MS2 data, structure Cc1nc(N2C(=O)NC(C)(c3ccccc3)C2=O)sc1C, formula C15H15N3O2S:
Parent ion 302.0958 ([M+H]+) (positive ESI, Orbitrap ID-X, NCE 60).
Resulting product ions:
| m/z | rel. int. | ion |
|---|---|---|
| 155.027 | 100 | C6H7N2OS+ |
| 120.081 | 37 | C8H10N+ |
| 103.054 | 31 | C8H7+ |
| 87.026 | 19 |  |
| 62.019 | 9 |  |
| 128.017 | 8 |  |
| 129.048 | 5 | C5H9N2S+ |
| 42.034 | 5 | C2H4N+ |
| 53.039 | 5 |  |
| 46.995 | 4 |  |
| 85.011 | 4 |  |
| 44.979 | 3 |  |
